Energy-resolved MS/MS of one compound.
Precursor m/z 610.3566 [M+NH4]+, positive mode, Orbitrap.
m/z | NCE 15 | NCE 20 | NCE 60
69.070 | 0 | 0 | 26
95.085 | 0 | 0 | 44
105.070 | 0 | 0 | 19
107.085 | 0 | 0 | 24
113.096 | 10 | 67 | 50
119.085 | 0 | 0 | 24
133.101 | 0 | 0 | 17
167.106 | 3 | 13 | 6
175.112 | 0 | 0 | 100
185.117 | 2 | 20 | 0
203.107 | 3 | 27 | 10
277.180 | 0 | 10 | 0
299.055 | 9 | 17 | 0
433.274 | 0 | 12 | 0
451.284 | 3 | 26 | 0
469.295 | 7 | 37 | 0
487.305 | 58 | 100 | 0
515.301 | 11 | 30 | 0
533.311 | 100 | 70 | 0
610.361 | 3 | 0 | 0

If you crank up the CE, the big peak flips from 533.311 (C30H45O8+) to 175.112 (C12H15O+).
Interpreted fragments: 533.311 C30H45O8+; 515.301 C30H43O7+; 487.305 C29H43O6+; 469.295 C29H41O5+; 451.284 C29H39O4+; 203.107 C13H15O2+; 185.117 C10H17O3+; 175.112 C12H15O+
Identify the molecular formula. C32H48O10
Assign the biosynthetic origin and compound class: Terpenoids > Triterpenoids > Cucurbitane triterpenoids
Give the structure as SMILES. CC(=O)OC(C)(C)CCC(=O)C(C)(O)C1C(O)CC2(C)C3CC=C(C(C)(C)C(=O)O)C(CC(=O)O)C3(C)C(=O)CC12C
